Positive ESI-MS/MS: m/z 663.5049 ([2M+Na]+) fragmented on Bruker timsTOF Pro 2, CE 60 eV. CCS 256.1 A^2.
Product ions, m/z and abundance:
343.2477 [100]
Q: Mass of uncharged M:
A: 320.2576
Q: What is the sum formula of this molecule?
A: C18H32N4O
